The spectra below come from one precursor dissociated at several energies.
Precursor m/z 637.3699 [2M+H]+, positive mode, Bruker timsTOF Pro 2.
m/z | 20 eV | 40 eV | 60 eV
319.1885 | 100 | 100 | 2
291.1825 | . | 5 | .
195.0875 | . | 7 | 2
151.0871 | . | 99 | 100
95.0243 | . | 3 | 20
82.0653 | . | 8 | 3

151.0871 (C8H11N2O+) becomes the base peak at high energy, while 319.1885 (C15H23N6O2+) holds that role at low energy.
1. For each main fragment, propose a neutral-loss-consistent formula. 319.1885 C15H23N6O2+, 151.0871 C8H11N2O+, 95.0243 C4H3N2O+
2. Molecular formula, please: C15H22N6O2
3. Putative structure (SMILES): CC(C)Cn1cc(C(=O)N2CCC(O)(Cn3ccnn3)C2)cn1
4. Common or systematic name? 1-[1-(2-methylpropyl)-1H-pyrazole-4-carbonyl]-3-[(1H-1,2,3-triazol-1-yl)methyl]pyrrolidin-3-ol
